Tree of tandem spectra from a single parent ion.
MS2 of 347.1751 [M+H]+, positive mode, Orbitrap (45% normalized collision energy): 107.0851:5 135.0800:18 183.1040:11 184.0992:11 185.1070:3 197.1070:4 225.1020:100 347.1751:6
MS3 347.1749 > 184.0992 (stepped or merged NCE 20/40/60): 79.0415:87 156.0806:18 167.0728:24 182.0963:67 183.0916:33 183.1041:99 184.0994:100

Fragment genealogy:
C22H23N2O2+ -(C10H11O2)-> C12H12N2+
formula: C22H22N2O2
smiles: Cc1ccc(OCC(=O)Nc2ccc(Cc3ccncc3)cc2)cc1C
